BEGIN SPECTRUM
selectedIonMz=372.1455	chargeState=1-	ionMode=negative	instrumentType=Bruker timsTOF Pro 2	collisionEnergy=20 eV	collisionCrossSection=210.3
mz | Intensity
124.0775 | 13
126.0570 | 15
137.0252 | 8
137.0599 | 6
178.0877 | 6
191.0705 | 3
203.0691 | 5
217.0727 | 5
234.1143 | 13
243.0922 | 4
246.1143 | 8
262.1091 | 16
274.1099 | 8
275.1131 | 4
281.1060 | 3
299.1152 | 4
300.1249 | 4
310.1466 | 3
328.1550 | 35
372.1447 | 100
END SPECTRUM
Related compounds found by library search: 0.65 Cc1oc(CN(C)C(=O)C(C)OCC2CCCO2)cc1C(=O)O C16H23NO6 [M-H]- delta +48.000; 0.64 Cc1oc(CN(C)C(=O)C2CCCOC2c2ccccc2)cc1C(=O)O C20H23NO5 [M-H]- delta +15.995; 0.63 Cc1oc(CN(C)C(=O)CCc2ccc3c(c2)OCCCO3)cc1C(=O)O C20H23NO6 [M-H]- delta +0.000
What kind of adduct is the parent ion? [M-H]-
Which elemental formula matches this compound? C20H23NO6
Peak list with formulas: 328.1550 C19H22NO4-, 246.1143 C14H16NO3-, 234.1143 C13H16NO3-, 178.0877 C10H12NO2-, 137.0599 C8H9O2-, 137.0252 C7H5O3-, 126.0570 C6H8NO2-, 124.0775 C7H10NO-
Losses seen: CO2 (carbon dioxide) to 328.1550
Suggested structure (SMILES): CCOc1cccc2c1OCC(C(=O)N(C)Cc1cc(C(=O)O)c(C)o1)C2
